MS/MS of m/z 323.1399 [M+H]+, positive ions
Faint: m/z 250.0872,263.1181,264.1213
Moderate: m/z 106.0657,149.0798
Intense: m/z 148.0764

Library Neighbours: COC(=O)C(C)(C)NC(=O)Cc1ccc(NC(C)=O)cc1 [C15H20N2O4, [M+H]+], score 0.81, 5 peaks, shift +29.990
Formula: C19H18N2O3
Rdbe: 12
Groups: amide; benzene ring; furan
Smiles: CC(=O)Nc1ccccc1CN(C)C(=O)c1cc2ccccc2o1
Instrument: Bruker timsTOF Pro 2
Collision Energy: 20 eV
Ccs: 176.3
